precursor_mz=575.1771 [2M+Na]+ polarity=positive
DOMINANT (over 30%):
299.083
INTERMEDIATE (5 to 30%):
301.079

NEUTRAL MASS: 276.0932
FORMULA: C14H16N2O2S
INSTRUMENT: Bruker timsTOF Pro 2
COLLISION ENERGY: 40 eV
CCS: 244.8
